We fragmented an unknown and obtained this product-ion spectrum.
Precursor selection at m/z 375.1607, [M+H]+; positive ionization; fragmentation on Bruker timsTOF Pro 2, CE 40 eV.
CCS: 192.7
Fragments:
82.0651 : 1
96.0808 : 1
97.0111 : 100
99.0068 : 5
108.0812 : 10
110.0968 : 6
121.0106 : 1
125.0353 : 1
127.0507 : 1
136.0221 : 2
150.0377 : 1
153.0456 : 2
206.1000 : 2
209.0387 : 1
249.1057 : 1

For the [M+H]+ case the neutral comes to 375.1607 - 1.0073 = 374.1534 Da.
formula_candidates=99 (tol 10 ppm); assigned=C17H22N6O2S; error=+2.5 ppm; rdbe=10
Given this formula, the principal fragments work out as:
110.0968 C7H12N+, loss of C10H11N5O2S
108.0812 C7H10N+, loss of C10H13N5O2S
97.0111 C5H5S+, loss of C12H18N6O2
These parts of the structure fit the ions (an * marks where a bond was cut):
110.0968 *C1CC12CCNCC2
108.0812 *C1CC12CCNCC2
97.0111 *Cc1ccsc1
Here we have N-{6-azaspiro[2.5]octan-1-yl}-1-(carbamoylmethyl)-N-[(thiophen-3-yl)methyl]-1H-1,2,3-triazole-4-carboxamide, C17H22N6O2S, whose SMILES is NC(=O)Cn1cc(C(=O)N(Cc2ccsc2)C2CC23CCNCC3)nn1.
